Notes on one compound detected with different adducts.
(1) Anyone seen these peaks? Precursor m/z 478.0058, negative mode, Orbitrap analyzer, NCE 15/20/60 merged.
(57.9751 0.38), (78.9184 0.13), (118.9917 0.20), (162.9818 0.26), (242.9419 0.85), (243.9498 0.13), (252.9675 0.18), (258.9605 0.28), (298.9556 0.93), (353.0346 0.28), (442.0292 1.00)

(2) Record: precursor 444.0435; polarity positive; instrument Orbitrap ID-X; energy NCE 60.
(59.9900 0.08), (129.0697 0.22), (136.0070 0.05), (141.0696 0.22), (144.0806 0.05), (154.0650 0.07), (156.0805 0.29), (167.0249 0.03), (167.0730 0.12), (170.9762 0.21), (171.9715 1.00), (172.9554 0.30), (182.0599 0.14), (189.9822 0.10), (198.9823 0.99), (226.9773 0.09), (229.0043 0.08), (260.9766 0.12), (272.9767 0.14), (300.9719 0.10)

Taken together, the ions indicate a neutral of 443.0364 from 478.0058 as [M+Cl]-; 443.0362 from 444.0435 as [M+H]+.
- What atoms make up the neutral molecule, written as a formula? C20H15Cl2N5OS
- Key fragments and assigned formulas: from the [M+Cl]- precursor, 442.0292 C20H14Cl2N5OS-; 57.9751 CNS-
- Can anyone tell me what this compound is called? 2-{[4-amino-5-(3,4-dichlorophenyl)-4H-1,2,4-triazol-3-yl]sulfanyl}-N-(naphthalen-2-yl)acetamide
- SMILES: Nn1c(SCC(=O)Nc2ccc3ccccc3c2)nnc1-c1ccc(Cl)c(Cl)c1
